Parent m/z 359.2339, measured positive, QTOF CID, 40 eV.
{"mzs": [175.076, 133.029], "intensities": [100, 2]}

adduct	[M+H]+
candidate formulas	C16H33F3N2OS (+0.2 ppm), C21H30N2O3 (+2.7 ppm), C18H32ClFN4 (-9.3 ppm); 28 CHNOPSFCl formulas within 10 ppm
formula	C21H30N2O3
precursor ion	C21H31N2O3+
smiles	CC1(C)Cc2cc(C(=O)N3CCC(N4CCCOCC4)CC3)ccc2O1
name	4-[1-(2,2-dimethyl-2,3-dihydro-1-benzofuran-5-carbonyl)piperidin-4-yl]-1,4-oxazepane
